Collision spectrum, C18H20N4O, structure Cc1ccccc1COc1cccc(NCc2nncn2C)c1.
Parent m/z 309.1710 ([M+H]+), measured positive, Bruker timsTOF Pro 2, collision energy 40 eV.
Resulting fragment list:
strong (>30%): 84.056 [C3H6N3+] 105.071 [C8H9+]
medium (5-30%): 121.053 122.061 [C7H8NO+] 226.123 [C15H16NO+]
weak (<5%): 79.054 [C6H7+] 93.058 [C6H7N+] 103.055 [C8H7+]
